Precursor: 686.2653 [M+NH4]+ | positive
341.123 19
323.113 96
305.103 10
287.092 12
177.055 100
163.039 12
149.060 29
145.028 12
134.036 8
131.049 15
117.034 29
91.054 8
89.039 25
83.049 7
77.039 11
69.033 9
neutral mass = 668.2316
formula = C31H40O16
fragments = 323.113 C16H19O7+, 177.055 C10H9O3+, 149.060 C9H9O2+
diagnostic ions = 163.039 = caffeoyl acylium; 77.039 = phenyl
class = Prenol lipids / Terpene glycosides
smiles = COc1ccc(C=CC(=O)OC2C(C)OC(OC3C=C(CO)C4C(OC5OC(CO)C(O)C(O)C5O)OC=CC34)C(O)C2O)cc1O
name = Scropheanoside I
instrument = Orbitrap ID-X, MSn scans merged into one pseudo-MS2
collision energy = stepped or merged NCE 15/20/40/60
